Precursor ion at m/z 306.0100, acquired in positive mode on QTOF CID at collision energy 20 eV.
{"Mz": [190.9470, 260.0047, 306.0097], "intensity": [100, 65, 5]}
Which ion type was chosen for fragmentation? [M+H]+
Empirical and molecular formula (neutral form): C12H10Cl2FNO3
Top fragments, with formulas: 260.0047 C11H9Cl2FNO+, 190.9470 C7H2Cl2FO+
Which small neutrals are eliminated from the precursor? CH2O2 (formic acid (or H2O + CO)) to 260.0047
Annotated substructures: carboxylic acid; amide; benzene ring; pyrrolidine; aryl fluoride; aryl chloride
2D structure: O=C(O)C1CCCN1C(=O)c1cc(F)c(Cl)cc1Cl
